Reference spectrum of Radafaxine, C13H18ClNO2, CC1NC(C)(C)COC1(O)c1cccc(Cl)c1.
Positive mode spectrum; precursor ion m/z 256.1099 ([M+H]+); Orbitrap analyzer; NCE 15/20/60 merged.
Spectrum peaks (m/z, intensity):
55.054/6 C4H7+,56.049/4 C3H6N+,103.054/14 C8H7+
130.065/7 C9H8N+,131.073/23 C9H9N+,132.081/8 C9H10N+
139.031/23 C8H8Cl+,166.042/9 C9H9ClN+,167.050/8
238.099/100 C13H17ClNO+,256.111/6 C13H19ClNO2+
